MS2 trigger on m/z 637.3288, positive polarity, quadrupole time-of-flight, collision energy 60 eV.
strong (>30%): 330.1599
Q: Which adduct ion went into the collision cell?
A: [2M+Na]+
Q: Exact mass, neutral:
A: 307.1696
Q: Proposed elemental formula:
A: C16H22FN3O2
